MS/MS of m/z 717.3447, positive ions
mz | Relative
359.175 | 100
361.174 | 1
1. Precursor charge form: [2M+H]+
2. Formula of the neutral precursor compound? C23H22N2O2
3. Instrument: Bruker timsTOF Pro 2
4. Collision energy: 20 eV
5. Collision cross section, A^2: 277.0
